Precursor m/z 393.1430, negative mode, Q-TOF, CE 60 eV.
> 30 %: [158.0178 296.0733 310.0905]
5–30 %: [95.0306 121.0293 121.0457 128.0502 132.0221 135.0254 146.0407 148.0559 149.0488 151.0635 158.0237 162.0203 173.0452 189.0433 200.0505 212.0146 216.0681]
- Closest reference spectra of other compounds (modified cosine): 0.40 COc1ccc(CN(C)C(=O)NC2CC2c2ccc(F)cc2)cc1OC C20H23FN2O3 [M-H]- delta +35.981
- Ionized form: [M-H]-
- Molecular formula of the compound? C20H21F3N2O3
- Any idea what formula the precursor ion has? C20H20F3N2O3-
- Can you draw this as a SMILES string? COc1cc(CN(C)C(=O)NC2CC2c2ccc(F)cc2)ccc1OC(F)F
